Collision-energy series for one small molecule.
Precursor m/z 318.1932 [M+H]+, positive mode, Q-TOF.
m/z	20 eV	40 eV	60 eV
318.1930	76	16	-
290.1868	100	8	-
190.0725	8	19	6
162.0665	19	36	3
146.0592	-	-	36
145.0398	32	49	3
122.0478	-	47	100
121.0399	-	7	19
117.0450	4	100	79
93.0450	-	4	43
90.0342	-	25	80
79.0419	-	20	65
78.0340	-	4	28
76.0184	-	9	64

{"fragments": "190.0725 C8H8N5O+; 145.0398 C8H5N2O+; 121.0399 C6H5N2O+; 117.0450 C7H5N2+; 93.0450 C5H5N2+; 90.0342 C6H4N+; 79.0419 C5H5N+; 78.0340 C5H4N+", "formula": "C16H23N5O2", "smiles": "CC(C)(C)CCC(CO)NC(=O)c1cncc(-n2ccnn2)c1"}
